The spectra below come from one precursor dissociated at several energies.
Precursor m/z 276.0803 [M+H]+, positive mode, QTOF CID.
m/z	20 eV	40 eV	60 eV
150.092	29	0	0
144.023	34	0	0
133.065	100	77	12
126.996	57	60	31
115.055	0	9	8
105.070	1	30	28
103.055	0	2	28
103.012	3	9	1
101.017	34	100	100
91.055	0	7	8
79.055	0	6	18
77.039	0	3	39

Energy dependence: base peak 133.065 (C9H9O+) at low CE -> 101.017 (C3H5N2S+) at high CE.
Main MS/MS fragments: 150.092 C9H12NO+, 144.023 C4H6N3OS+, 133.065 C9H9O+, 126.996 C4H3N2OS+, 105.070 C8H9+, 103.055 C8H7+, 101.017 C3H5N2S+, 79.055 C6H7+
What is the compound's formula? C13H13N3O2S
Compound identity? 3-[(1R,2S)-2-hydroxy-2,3-dihydro-1H-inden-1-yl]-1-(1,3-thiazol-2-yl)urea
Which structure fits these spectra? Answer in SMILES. O=C(Nc1nccs1)NC1c2ccccc2CC1O
